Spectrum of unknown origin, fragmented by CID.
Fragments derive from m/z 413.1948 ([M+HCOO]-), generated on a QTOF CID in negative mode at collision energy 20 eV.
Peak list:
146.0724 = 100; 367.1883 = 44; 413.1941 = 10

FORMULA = C19H24N6O2
NAME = rac-1-({imidazo[1,5-a]pyridin-6-yl}methyl)-3-[(2R,3S)-2-[1-(propan-2-yl)-1H-pyrazol-4-yl]oxolan-3-yl]urea
SMILES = CC(C)n1cc(C2OCCC2NC(=O)NCc2ccc3cncn3c2)cn1
